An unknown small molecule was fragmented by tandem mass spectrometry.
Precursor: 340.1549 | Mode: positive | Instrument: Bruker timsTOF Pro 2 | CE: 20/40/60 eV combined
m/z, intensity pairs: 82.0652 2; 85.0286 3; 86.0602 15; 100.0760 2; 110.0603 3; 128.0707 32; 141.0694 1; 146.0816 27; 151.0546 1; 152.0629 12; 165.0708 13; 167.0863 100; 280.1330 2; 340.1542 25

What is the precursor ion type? [M+H]+. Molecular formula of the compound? C20H21NO4. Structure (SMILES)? O=C(O)CC1CN(C(=O)Cc2ccc(-c3ccccc3)cc2)CCO1.
